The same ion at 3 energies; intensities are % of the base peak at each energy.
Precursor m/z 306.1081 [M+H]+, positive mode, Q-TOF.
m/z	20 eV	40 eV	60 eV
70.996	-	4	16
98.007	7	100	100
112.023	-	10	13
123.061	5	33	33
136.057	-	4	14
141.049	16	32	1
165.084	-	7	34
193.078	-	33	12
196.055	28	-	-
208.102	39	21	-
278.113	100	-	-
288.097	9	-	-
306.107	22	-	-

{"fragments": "278.113 C14H17FN3S+, 208.102 C11H13FN2O+, 196.055 C8H10N3OS+, 193.078 C10H10FN2O+, 165.084 C9H10FN2+, 136.057 C8H7FN+, 123.061 C8H8F+", "formula": "C15H16FN3OS", "smiles": "Cc1cc(F)ccc1C1C(=O)NCCN1Cc1cscn1"}
